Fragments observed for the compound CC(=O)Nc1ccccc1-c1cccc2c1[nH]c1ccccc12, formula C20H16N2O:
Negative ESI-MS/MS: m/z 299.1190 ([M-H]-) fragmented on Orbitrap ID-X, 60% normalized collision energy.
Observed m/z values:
Mz = { 40.0188, 66.0344, 216.0814, 230.0966, 240.0818, 255.0914, 257.1077 };
I = { 24, 29, 38, 83, 25, 37, 1000 };
